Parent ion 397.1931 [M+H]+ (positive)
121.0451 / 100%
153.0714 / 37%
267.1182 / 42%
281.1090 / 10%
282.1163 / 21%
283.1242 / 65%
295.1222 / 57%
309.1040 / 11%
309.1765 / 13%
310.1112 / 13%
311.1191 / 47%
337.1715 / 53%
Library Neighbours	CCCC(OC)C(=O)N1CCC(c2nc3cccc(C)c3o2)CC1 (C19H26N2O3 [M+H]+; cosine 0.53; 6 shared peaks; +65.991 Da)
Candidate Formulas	C23H25FN2O3 (+2.3 ppm), C20H30Cl2N4 (+2.7 ppm), C14H28F4N2O6 (-6.4 ppm), C15H26F2N4O6 (+9.5 ppm); 90 CHNOPSFCl formulas within 10 ppm
Formula	C23H25FN2O3
Fragments	337.1715 C21H22FN2O+, 311.1191 C18H16FN2O2+, 283.1242 C17H16FN2O+, 153.0714 C9H10FO+, 121.0451 C8H6F+
Smiles	COC(C)(C(=O)Nc1ccc2c(c1)CCC(=O)N2CC1CC1)c1ccccc1F
Name	N-[1-(cyclopropylmethyl)-2-oxo-1,2,3,4-tetrahydroquinolin-6-yl]-2-(2-fluorophenyl)-2-methoxypropanamide
Instrument	Bruker timsTOF Pro 2
Collision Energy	40 eV
Ccs	205.4
